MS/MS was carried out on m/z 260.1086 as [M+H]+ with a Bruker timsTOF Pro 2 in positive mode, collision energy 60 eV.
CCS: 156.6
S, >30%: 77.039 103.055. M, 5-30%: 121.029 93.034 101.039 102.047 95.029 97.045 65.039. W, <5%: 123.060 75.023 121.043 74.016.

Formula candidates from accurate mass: C15H14FNO2 (+1.8 ppm), C9H20Cl2FN3 (-2.0 ppm), C15H17NOS (-6.8 ppm); 17 CHNOPSFCl formulas within 10 ppm
State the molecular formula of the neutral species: C15H14FNO2
What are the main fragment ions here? 121.029 C7H5O2+; 103.055 C8H7+; 101.039 C8H5+; 93.034 C6H5O+; 77.039 C6H5+
Functional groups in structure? amide, phenol, benzene ring, aryl fluoride
Structure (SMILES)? O=C(NCCc1ccc(F)cc1)c1ccccc1O
